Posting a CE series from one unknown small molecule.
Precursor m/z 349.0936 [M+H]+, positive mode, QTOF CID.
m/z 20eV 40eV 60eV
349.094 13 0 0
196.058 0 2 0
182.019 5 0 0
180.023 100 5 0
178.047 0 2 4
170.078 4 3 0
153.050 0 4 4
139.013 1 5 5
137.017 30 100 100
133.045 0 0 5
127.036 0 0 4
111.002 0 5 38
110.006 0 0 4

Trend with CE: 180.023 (C7H6N3OS+) dominant early, 137.017 (C6H5N2S+) dominant late.
Fragments: 180.023 C7H6N3OS+; 137.017 C6H5N2S+
Formula: C16H14F2N4OS
Smiles: O=C(NCc1cn2ccsc2n1)N1CCc2c(F)ccc(F)c2C1
